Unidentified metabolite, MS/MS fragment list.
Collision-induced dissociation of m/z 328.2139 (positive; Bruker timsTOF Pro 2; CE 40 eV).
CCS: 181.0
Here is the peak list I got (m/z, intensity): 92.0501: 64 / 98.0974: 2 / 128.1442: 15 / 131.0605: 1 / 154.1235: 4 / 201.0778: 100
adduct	[M+H]+
formula	C18H25N5O
smiles	CCC1CCCN(C(=O)Nc2ccnn2Cc2ccccn2)CC1
name	4-ethyl-N-{1-[(pyridin-2-yl)methyl]-1H-pyrazol-5-yl}azepane-1-carboxamide
